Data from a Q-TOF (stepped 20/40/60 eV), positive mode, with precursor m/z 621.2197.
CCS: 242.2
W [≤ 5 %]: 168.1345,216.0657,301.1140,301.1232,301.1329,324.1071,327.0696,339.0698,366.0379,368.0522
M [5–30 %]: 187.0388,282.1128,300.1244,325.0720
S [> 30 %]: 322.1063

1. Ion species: [2M+Na]+
2. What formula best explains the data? C17H17NO4
3. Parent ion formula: C34H34N2NaO8+
4. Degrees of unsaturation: 10
5. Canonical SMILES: O=C(c1ccc(Oc2ccccc2)o1)N1CC(O)C2(CC2)C1
